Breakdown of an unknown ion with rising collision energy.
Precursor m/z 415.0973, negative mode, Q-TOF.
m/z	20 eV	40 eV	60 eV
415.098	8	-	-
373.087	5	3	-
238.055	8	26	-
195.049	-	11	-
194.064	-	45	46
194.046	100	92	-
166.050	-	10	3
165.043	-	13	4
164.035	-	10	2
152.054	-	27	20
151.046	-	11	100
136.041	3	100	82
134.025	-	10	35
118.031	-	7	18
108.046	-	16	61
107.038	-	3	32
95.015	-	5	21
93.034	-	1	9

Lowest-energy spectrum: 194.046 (C9H8NO4-) on top. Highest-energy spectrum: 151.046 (C8H9NS-) on top.
1. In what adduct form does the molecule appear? [M-H]-
2. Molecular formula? C20H20N2O6S
3. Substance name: [(1,3-dioxaindan-5-yl)carbamoyl]methyl 2-acetamido-4,5,6,7-tetrahydro-1-benzothiophene-3-carboxylate
4. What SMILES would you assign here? CC(=O)Nc1sc2c(c1C(=O)OCC(=O)Nc1ccc3c(c1)OCO3)CCCC2
